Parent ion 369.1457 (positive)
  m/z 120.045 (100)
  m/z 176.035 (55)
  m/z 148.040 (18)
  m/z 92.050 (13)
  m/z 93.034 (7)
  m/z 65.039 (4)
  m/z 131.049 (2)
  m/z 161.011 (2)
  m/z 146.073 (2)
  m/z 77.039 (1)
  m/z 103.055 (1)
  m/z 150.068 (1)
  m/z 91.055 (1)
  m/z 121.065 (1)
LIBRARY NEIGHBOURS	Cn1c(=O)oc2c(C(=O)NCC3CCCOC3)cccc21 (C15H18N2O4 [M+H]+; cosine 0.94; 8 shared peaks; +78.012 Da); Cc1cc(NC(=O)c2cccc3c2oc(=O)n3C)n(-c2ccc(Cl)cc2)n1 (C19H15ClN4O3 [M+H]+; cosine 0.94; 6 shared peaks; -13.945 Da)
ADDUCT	[M+H]+
NEUTRAL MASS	368.1372
FORMULA	C20H20N2O5
FRAGMENTS	176.035 C9H6NO3+, 148.040 C8H6NO2+, 120.045 C7H6NO+
GROUPS	amide; methoxy; benzene ring
SMILES	COc1cc2c(cc1OC)CN(C(=O)c1cccc3c1oc(=O)n3C)CC2
INSTRUMENT	Bruker timsTOF Pro 2
COLLISION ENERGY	60 eV
CCS	192.1
